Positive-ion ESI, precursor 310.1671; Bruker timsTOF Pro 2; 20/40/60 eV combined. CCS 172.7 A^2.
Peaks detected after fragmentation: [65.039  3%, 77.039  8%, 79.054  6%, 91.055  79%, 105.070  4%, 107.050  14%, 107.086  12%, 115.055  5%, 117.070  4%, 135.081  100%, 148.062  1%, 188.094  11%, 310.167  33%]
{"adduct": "[M+H]+", "precursor_ion": "C17H20N5O+", "fragments": "188.094 C9H10N5+, 135.081 C9H11O+, 115.055 C9H7+, 107.086 C8H11+, 107.050 C7H7O+, 91.055 C7H7+, 79.054 C6H7+, 77.039 C6H5+", "diagnostic_ions": "91.055 = benzyl/tropylium, 77.039 = phenyl", "formula": "C17H19N5O", "smiles": "CCOc1ccccc1CNc1ncnc2c1ncn2C1CC1"}
